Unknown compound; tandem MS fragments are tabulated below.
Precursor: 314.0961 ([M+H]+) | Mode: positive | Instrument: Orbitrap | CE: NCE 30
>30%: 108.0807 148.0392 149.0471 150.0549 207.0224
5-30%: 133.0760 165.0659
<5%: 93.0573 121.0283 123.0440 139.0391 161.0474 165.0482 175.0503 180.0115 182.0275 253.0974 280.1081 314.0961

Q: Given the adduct [M+H]+, what is the neutral mass? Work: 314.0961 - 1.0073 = 313.0888 Da.
Neutral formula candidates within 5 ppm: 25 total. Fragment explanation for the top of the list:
C16H15N3O2S +1.0 ppm, 100%
C15H17ClFNO3 +2.3 ppm, 93%
C13H16FN3O3S -2.6 ppm, 99%
Preferred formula C16H15N3O2S -- +1.0 ppm, RDBE 11, strongest fragment support.
Main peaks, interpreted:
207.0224 C9H7N2O2S+, loss of C7H9N
165.0659 C8H9N2O2+, loss of C8H7NS
150.0549 C8H8NO2+, loss of C8H8N2S
149.0471 C8H7NO2+, loss of C8H9N2S
148.0392 C8H6NO2+, loss of C8H10N2S
108.0807 C7H10N+, loss of C9H6N2O2S
Annotation: Cc1cccc(NC(=S)NN=Cc2ccc3c(c2)OCO3)c1, C16H15N3O2S
